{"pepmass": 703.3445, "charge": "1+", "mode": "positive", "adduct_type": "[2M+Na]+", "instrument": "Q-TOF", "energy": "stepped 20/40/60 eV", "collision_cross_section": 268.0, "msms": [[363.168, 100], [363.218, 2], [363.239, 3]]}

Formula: C20H24N2O3
